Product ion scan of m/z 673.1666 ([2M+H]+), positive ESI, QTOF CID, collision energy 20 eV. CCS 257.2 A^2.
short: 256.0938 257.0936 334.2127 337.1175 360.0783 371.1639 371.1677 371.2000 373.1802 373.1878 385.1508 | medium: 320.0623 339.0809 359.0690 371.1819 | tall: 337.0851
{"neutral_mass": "336.0780", "formula": "C15H16N2O5S", "fragments": "337.0851 C15H17N2O5S+", "smiles": "COCC(=O)Nc1ccc(Oc2ccc(S(N)(=O)=O)cc2)cc1"}
